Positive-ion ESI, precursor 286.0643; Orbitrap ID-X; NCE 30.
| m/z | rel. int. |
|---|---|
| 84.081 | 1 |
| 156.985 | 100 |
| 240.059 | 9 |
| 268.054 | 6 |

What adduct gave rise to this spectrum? [M+H]+. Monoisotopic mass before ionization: 285.0568. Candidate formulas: C13H13ClFNO3 (+0.8 ppm), C9H14F3N3S2 (-3.9 ppm), C11H12FN3O3S (-4.6 ppm); 20 CHNOPSFCl formulas within 5 ppm. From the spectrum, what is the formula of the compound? C13H13ClFNO3. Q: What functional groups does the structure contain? carboxylic acid; amide; benzene ring; piperidine; aryl fluoride; aryl chloride. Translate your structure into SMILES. O=C(O)C1CCCN(C(=O)c2c(F)cccc2Cl)C1.
